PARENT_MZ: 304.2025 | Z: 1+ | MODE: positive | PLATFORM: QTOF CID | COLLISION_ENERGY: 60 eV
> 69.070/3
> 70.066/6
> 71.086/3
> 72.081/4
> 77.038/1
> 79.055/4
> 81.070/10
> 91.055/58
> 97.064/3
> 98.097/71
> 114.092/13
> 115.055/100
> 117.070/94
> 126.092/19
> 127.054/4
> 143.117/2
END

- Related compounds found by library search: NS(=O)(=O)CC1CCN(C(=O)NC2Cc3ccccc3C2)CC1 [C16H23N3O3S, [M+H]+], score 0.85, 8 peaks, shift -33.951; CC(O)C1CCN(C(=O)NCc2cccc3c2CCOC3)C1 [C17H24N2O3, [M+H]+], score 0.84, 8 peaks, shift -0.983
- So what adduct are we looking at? [M+H]+
- Candidate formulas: C17H25N3O2 (+1.8 ppm), C16H30ClNO2 (-4.2 ppm), C12H25F4N3O (+6.1 ppm), C10H22FN9O (+6.9 ppm), C14H29N3O2S (-9.3 ppm); 10 CHNOPSFCl formulas within 10 ppm
- Top-ranked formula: C17H25N3O2
- Note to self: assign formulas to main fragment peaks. 126.092 C7H12NO+; 117.070 C9H9+; 115.055 C9H7+; 114.092 C6H12NO+; 98.097 C6H12N+; 91.055 C7H7+; 81.070 C6H9+; 70.066 C4H8N+
- Characteristic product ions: 91.055 = benzyl/tropylium
- Title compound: 1-(4-amino-4-phenylbutanoyl)-6-methylpiperidine-3-carboxamide
- SMILES: CC1CCC(C(N)=O)CN1C(=O)CCC(N)c1ccccc1
